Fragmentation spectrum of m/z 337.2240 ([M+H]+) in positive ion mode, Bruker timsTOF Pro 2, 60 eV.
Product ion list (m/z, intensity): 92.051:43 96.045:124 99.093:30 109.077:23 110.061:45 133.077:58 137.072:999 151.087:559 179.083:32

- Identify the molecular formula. C17H28N4O3
- Resolved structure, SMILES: COCCN1CCCN(C(=O)CCc2c(C)nc(C)[nH]c2=O)CC1
